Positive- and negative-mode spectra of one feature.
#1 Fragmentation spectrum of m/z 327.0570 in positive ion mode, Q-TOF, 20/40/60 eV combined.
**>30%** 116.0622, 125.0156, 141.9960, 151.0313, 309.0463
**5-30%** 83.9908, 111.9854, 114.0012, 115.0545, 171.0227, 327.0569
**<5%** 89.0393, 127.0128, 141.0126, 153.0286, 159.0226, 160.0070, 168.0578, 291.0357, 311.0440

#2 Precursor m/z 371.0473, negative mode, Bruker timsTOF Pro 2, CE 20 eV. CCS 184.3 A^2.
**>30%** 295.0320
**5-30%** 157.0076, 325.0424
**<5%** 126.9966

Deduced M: 326.0497 from 327.0570 as [M+H]+; 326.0491 from 371.0473 as [M+HCOO]-.
Empirical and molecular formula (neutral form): C14H15ClN2O3S. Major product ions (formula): from the [M+H]+ precursor, 309.0463 C14H14ClN2O2S+; 151.0313 C9H8Cl+; 141.9960 C5H4NO2S+; 125.0156 C7H6Cl+; 116.0622 C9H8+. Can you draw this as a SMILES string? O=C(NCC(CO)c1ccc(Cl)cc1)c1csc(CO)n1.
